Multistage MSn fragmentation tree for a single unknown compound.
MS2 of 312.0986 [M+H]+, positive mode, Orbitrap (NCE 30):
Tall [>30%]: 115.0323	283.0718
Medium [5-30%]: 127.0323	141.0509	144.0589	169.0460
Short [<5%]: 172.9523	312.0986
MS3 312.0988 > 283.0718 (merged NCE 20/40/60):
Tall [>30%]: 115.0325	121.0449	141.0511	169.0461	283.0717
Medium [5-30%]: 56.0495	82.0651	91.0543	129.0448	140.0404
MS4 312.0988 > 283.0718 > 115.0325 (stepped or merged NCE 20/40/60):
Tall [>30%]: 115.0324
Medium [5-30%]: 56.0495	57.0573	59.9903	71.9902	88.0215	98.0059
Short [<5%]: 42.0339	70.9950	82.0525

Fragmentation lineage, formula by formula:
C14H16F2N3OS+ -(CH3N)-> C13H13F2N2OS+ -(C9H6F2O)-> C4H7N2S+
Formula	C14H15F2N3OS
Smiles	c1[nH]c(=S)n(C2COc3c(F)cc(F)cc3C2)c1CCN
Name	Etamicastat
